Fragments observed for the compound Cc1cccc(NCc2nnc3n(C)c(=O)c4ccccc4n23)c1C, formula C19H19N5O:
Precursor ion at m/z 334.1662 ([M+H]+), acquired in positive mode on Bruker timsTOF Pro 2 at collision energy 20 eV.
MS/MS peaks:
INTENSE: m/z 213.077,334.166
MODERATE: m/z 134.097,201.077
CCS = 182.9
